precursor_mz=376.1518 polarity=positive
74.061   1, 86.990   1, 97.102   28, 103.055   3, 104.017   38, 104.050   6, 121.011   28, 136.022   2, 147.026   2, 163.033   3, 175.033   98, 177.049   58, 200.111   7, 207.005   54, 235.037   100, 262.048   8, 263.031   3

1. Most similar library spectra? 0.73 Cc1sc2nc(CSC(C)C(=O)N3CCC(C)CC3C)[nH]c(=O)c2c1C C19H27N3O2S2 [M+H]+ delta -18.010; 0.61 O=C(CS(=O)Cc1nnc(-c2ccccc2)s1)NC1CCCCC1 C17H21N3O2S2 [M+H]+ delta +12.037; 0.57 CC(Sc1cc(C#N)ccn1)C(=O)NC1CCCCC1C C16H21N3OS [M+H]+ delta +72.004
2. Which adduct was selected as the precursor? [M+H]+
3. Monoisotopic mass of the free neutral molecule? 375.1439
4. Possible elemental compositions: C21H20F3NO2 (-0.2 ppm), C19H25N3OS2 (+1.7 ppm), C14H20F3N7S (-2.1 ppm), C17H30NO2PS2 (-2.8 ppm), C21H26ClNOS (+5.8 ppm); 92 CHNOPSFCl formulas within 10 ppm
5. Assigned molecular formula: C19H25N3OS2
6. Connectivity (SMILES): CC(SCc1nnc(-c2ccccc2)s1)C(=O)NC1CCCCC1C
7. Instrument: Bruker timsTOF Pro 2
8. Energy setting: 40 eV
9. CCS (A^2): 194.2
